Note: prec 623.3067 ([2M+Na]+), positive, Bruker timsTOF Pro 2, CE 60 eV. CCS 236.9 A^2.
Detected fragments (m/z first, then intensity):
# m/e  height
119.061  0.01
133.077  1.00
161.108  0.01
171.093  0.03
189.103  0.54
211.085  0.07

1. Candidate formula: C16H20N4O2
2. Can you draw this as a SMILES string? C(c1noc(CCC)n1)N1CC(C)C(=O)Nc2ccccc21
3. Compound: 3-methyl-5-[(5-propyl-1,2,4-oxadiazol-3-yl)methyl]-2,3,4,5-tetrahydro-1H-1,5-benzodiazepin-2-one
